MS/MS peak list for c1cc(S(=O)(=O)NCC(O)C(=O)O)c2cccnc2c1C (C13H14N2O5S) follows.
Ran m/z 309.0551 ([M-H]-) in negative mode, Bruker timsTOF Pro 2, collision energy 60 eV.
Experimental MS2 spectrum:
s 30-100%:
77.9648 [NO2S-] 157.0768
m 5-30%:
78.9722 [HNO2S-] 79.9802 [H2NO2S-] 158.0607 221.0388 [C10H9N2O2S-]
w 0-5%:
142.0659 [C10H8N-]
